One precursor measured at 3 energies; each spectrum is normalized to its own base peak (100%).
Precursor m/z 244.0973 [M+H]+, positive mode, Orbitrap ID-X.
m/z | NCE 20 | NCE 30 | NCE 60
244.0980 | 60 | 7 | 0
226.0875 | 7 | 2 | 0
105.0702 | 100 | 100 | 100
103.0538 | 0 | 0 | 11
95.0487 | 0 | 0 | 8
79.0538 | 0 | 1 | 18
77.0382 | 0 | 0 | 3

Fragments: 105.0702 C8H9+; 103.0538 C8H7+; 79.0538 C6H7+
Formula: C14H13NO3
Smiles: c1(=O)c(C(=O)O)cccn1Cc1cccc(C)c1
